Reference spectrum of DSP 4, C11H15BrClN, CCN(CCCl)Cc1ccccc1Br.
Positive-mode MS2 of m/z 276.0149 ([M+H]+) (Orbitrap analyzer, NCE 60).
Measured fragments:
89.0383;54 <C7H5+> / 90.0461;259 <C7H6+> /
168.9647;999 <C7H6Br+>
